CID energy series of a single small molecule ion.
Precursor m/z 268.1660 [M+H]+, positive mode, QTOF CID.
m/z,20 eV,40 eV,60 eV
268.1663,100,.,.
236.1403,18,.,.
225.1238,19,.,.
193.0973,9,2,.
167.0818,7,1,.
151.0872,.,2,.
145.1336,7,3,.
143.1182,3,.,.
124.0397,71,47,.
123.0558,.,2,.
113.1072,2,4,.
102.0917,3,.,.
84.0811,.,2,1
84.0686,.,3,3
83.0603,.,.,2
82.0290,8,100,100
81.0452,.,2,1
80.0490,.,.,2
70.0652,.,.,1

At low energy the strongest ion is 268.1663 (C13H22N3O3+), but at high energy 82.0290 (C4H4NO+) outgrows it.
1. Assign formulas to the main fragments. 236.1403 C12H18N3O2+, 225.1238 C11H17N2O3+, 124.0397 C6H6NO2+, 82.0290 C4H4NO+
2. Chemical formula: C13H21N3O3
3. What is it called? 1-(3,5-dimethyl-1,2-oxazole-4-carbonyl)-4-(2-methoxyethyl)piperazine
4. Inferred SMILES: COCCN1CCN(C(=O)c2c(C)noc2C)CC1
